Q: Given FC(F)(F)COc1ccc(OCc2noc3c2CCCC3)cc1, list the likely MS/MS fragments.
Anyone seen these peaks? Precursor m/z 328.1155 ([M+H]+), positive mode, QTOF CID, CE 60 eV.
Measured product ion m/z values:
Masse 77.0398, Int. 100 | Masse 79.0553, Int. 76 | Masse 80.0520, Int. 55
Masse 81.0343, Int. 18 | Masse 81.0709, Int. 26 "C6H9+" | Masse 83.0304, Int. 12 "C2H5F2O+"
Masse 91.0554, Int. 19 | Masse 93.0591, Int. 34 | Masse 94.0659, Int. 33
Masse 95.0500, Int. 10 | Masse 108.0817, Int. 25 | Masse 109.0295, Int. 28
Masse 109.0530, Int. 33 | Masse 136.0765, Int. 12 | Masse 137.0838, Int. 15 "C8H11NO+"
Masse 177.0532, Int. 14 "C8H8F3O+"
Ion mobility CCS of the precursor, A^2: 180.0
